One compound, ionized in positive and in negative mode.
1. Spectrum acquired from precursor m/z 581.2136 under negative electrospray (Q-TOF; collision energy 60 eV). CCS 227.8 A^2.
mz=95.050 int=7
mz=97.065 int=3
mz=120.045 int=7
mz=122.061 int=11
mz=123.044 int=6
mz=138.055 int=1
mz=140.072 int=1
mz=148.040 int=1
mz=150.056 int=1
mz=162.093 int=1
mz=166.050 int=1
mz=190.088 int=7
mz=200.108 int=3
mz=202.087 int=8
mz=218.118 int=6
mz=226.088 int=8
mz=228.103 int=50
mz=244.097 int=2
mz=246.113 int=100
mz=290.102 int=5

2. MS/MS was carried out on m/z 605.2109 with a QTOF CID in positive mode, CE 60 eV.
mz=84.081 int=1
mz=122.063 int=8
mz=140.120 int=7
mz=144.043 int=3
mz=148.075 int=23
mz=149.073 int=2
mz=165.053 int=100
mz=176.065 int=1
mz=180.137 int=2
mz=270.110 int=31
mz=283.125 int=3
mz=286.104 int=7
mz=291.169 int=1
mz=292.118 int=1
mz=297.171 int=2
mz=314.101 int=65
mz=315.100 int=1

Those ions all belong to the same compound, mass 291.1104 from 581.2136 as [2M-H]-, 291.1108 from 605.2109 as [2M+Na]+.
formula	C15H17NO5
fragments	from the [2M-H]- precursor, 246.113 C14H16NO3-, 228.103 C14H14NO2-, 226.088 C14H12NO2-, 202.087 C12H12NO2-, 122.061 C7H8NO-
smiles	O=C(O)C1c2ccoc2CCN1C(=O)C1CC2CCC1O2
name	rac-5-[(1R,2S,4S)-7-oxabicyclo[2.2.1]heptane-2-carbonyl]-4H,5H,6H,7H-furo[3,2-c]pyridine-4-carboxylic acid
